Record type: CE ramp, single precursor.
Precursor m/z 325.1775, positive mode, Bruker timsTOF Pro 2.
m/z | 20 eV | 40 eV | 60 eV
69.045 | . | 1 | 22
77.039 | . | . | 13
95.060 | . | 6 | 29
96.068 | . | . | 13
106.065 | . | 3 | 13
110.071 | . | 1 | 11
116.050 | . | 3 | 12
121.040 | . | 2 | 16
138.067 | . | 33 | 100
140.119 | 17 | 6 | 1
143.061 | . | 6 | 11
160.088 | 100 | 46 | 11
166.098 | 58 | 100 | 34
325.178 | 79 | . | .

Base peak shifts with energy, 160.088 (C9H10N3+) first, then 138.067 (C6H8N3O+) at the top of the ramp.
1. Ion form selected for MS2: [M+H]+
2. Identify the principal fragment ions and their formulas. 166.098 C8H12N3O+, 160.088 C9H10N3+, 143.061 C9H7N2+, 140.119 C7H14N3+, 138.067 C6H8N3O+, 121.040 C6H5N2O+, 110.071 C5H8N3+, 106.065 C7H8N+
3. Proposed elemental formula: C17H20N6O
4. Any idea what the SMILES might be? CCn1nc(C)c(NC(=O)Nc2ccn(-c3ccccc3)n2)c1C
